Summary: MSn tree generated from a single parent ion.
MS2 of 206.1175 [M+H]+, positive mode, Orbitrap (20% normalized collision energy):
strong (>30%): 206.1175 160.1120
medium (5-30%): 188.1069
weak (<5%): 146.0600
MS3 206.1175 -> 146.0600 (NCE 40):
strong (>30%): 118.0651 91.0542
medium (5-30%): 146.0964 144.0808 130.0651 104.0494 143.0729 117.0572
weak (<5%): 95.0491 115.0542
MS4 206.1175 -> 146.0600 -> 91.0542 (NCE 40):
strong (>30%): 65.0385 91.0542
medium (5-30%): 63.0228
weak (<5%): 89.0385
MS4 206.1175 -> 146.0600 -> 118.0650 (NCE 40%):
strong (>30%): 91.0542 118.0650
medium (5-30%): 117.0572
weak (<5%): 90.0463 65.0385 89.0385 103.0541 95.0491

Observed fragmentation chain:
C12H16NO2+ -(C3H8O)-> C9H8NO+ -(C2HNO)-> C7H7+
C12H16NO2+ -(C3H8O)-> C9H8NO+ -(CO)-> C8H8N+
Question: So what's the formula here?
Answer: C12H15NO2
Question: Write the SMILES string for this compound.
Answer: O=C(O)Cc1ccccc1N1CCCC1
